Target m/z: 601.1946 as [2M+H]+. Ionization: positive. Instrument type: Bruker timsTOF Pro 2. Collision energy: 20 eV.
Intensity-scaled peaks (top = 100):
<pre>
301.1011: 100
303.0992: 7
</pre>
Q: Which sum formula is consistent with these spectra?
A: C16H16N2O2S
